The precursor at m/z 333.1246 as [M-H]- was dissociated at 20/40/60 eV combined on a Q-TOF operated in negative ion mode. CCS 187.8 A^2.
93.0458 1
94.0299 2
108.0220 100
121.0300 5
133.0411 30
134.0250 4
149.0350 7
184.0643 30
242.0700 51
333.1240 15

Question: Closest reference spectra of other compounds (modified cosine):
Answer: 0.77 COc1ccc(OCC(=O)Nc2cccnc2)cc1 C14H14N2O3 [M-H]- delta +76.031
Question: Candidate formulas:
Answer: C20H18N2O3 (+0.4 ppm), C13H23F4O3P (-0.7 ppm), C14H20F2N2O5 (-6.4 ppm); 65 CHNOPSFCl formulas within 10 ppm
Question: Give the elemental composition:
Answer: C20H18N2O3
Question: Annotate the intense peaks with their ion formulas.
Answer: 242.0700 C13H10N2O3-; 149.0350 C7H5N2O2-; 133.0411 C7H5N2O-; 121.0300 C7H5O2-; 108.0220 C6H4O2-
Question: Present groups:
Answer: amide; benzene ring; pyridine
Question: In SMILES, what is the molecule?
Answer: O=C(COc1ccc(OCc2ccccc2)cc1)Nc1cccnc1
Question: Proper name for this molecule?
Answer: 2-[4-(benzyloxy)phenoxy]-N-(pyridin-3-yl)acetamide
